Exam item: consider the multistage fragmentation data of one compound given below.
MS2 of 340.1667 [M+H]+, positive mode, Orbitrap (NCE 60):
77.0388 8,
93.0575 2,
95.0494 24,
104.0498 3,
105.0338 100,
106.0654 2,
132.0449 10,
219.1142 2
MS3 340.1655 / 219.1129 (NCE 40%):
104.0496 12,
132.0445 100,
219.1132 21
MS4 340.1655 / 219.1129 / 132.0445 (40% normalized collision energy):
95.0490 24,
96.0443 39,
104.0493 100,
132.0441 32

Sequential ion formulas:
C19H22N3O3+, minus C7H7NO gives C12H15N2O2+, minus C4H9NO gives C8H6NO+
Which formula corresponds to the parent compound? C19H21N3O3. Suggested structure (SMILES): O=C(NC(Cc1cccnc1)C(=O)NC1CCOC1)c1ccccc1.
